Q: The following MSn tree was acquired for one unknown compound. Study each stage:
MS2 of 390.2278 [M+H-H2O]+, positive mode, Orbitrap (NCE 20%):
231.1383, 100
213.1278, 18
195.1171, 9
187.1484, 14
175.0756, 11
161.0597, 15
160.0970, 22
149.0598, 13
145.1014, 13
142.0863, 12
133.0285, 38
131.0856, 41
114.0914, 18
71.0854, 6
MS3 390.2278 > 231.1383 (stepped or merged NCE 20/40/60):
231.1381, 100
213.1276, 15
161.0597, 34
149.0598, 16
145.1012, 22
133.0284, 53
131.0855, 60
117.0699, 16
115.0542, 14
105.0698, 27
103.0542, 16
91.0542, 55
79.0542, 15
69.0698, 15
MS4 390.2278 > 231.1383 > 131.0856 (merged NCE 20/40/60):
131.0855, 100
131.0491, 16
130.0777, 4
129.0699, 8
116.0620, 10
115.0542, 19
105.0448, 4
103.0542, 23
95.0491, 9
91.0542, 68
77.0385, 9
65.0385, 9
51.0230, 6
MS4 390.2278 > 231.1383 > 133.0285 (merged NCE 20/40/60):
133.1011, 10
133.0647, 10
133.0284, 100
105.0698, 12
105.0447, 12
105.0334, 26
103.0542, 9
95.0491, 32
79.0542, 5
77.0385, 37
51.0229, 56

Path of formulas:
C22H32NO5+ -(C7H13NO3)-> C15H19O2+ -(C5H8O2)-> C10H11+
C22H32NO5+ -(C7H13NO3)-> C15H19O2+ -(C7H14)-> C8H5O2+
Assigned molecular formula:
C22H33NO6
Likely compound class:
Organoheterocyclic compounds > Naphthofurans
Natural-product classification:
Terpenoids / Sesquiterpenoids / Drimane sesquiterpenoids
Inferred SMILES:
CC(=O)NC(C(=O)OC1CCC(C)(C)C2CC=C3C(=O)OCC3(O)C12C)C(C)C
Molecule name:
Berkedrimane B
